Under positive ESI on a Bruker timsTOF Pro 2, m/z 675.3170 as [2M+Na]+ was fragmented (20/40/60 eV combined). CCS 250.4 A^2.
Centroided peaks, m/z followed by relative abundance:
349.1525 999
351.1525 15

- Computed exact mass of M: 326.1630
- Identify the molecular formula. C19H22N2O3
- Which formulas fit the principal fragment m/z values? 349.1525 C19H22N2NaO3+
